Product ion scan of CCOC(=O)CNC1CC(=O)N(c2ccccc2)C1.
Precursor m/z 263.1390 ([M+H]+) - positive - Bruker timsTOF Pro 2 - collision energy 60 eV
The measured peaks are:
DOMINANT:
91.0551 / 117.0581 / 118.0663 / 77.0398 / 106.0661
INTERMEDIATE:
104.0504 / 134.0845 / 115.0547
